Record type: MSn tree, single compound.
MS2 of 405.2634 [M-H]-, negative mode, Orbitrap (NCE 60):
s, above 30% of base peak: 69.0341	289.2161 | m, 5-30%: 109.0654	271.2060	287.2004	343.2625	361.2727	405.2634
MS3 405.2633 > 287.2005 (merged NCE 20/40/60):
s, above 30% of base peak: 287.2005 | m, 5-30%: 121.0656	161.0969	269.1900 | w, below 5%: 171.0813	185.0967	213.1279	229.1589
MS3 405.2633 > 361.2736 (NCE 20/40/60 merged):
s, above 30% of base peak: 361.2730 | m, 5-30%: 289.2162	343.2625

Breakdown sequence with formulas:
C24H37O5- -(C5H10O3)-> C19H27O2-
C24H37O5- -(CO2)-> C23H37O3-
formula	C24H38O5
class	Lipids and lipid-like molecules > Steroids and steroid derivatives > Bile acids, alcohols and derivatives
smiles	CC(CCC(=O)O)C1CCC2C3C(O)CC4CC(=O)CCC4(C)C3CC(O)C12C
name	7 alpha,12alpha-Dihydroxy-3-ketocholanic acid
